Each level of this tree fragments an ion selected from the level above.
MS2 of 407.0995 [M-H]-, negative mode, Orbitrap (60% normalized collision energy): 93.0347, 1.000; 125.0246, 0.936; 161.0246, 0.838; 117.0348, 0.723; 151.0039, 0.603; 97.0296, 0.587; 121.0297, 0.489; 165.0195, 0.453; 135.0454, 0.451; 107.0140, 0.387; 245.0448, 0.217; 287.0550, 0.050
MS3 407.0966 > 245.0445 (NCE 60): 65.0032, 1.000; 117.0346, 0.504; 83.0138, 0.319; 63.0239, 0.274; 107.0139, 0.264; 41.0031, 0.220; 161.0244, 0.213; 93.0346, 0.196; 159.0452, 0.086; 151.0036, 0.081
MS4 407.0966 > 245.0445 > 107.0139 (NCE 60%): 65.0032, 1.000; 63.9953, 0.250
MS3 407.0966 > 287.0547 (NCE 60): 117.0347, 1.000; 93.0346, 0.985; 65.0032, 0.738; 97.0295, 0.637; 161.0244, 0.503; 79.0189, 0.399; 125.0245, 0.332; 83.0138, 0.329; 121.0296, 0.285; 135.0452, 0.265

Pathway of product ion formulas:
C19H19O10- -(C6H10O5)-> C13H9O5- -(C7H6O3)-> C6H3O2-
C19H19O10- -(C4H8O4)-> C15H11O6-
Formula: C19H20O10
Class: Carbohydrates and carbohydrate conjugates
Smiles: O=C(c1ccc(O)cc1)c1c(O)cc(O)c(C2OC(CO)C(O)C(O)C2O)c1O
Name: Iriflophenone 3-C-glucoside
